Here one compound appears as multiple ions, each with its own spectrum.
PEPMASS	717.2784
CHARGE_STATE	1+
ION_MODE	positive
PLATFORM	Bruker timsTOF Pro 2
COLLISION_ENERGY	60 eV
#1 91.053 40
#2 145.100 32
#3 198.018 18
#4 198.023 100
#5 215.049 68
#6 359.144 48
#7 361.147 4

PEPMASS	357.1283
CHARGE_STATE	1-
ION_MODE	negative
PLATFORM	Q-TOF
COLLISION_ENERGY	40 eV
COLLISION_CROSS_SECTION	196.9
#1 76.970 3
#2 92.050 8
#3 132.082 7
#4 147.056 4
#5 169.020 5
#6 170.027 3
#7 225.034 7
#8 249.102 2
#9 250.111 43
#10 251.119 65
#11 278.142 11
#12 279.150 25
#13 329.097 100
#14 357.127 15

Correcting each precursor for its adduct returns 358.1356 from 717.2784 as [2M+H]+; 358.1356 from 357.1283 as [M-H]-.
1. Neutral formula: C19H22N2O3S
2. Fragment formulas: from the [M-H]- precursor, 329.097 C17H17N2O3S-; 279.150 C18H19N2O-; 278.142 C18H18N2O-; 251.119 C16H15N2O-; 250.111 C16H14N2O-
3. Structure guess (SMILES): CS(=O)(=O)Nc1ccc(C(=O)NCC2(c3ccccc3)CCC2)cc1
